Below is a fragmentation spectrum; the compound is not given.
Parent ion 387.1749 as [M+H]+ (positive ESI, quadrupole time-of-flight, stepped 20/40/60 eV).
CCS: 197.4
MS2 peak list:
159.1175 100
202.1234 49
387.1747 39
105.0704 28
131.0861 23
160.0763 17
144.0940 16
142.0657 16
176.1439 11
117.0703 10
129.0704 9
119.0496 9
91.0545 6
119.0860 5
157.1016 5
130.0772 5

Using [M+H]+, the arithmetic 387.1749 - 1.0073 gives 386.1676 Da for M.
Of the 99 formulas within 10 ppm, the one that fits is C21H26N2O3S (+3.1 ppm, RDBE 10).
My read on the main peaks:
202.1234 C13H16NO+, loss of C8H11NO2S
160.0763 C10H10NO+, loss of C11H17NO2S
159.1175 C12H15+, loss of C9H12N2O3S
131.0861 C10H11+, loss of C11H16N2O3S
105.0704 C8H9+, loss of C13H18N2O3S
The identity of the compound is Cc1ccc(C2CC(C)N(C(=O)NCc3ccccc3S(C)(=O)=O)C2)cc1, formula C21H26N2O3S.
